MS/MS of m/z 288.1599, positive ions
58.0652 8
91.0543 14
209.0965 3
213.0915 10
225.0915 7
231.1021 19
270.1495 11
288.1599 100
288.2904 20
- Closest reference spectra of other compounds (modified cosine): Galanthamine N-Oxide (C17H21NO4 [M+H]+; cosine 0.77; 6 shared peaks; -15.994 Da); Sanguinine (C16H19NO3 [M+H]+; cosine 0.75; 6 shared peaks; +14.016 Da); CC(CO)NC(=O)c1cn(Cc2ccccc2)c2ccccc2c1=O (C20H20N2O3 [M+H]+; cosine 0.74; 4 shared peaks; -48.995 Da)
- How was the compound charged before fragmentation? [M+H]+
- Neutral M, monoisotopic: 287.1521
- Chemical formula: C17H21NO3
- What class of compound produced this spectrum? Alkaloids and derivatives > Amaryllidaceae alkaloids > Galanthamine-type amaryllidaceae alkaloids
- Metabolite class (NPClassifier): Alkaloids / Tyrosine alkaloids
- Structural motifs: alcohol, methoxy, tertiary amine, benzene ring
- Tentative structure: COc1ccc2c3c1OC1CC(O)C=CC31CCN(C)C2
- Compound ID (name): galanthamine
- Instrument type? Orbitrap ID-X
- Collision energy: 15% (normalized)
